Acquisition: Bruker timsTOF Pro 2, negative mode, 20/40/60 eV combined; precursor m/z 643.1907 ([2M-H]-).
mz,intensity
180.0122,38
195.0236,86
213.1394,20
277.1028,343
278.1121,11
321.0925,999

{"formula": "C15H18N2O4S", "fragments": "195.0236 C8H7N2O2S-; 180.0122 C8H6NO2S-", "smiles": "Cc1ccc(C#N)cc1S(=O)(=O)N1CCCC1CCC(=O)O"}
